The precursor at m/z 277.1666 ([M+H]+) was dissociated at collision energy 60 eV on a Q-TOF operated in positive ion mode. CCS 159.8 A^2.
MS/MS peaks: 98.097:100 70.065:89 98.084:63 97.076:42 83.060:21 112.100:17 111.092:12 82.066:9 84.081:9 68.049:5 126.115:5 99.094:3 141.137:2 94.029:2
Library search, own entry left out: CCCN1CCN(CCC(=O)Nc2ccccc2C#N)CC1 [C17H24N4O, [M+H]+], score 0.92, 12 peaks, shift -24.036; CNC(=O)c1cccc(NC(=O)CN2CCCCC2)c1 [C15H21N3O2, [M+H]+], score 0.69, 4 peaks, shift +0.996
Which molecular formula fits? C14H20N4O2
Assign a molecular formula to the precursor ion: C14H21N4O2+
Fragmentation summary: 112.100 C6H12N2+, 111.092 C6H11N2+, 98.097 C6H12N+, 98.084 C5H10N2+, 97.076 C5H9N2+, 83.060 C4H7N2+, 82.066 C5H8N+, 70.065 C4H8N+
Substructures: tertiary amine; piperazine; furan
Which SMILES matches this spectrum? CCCN1CCN(Cc2nc(-c3ccco3)no2)CC1
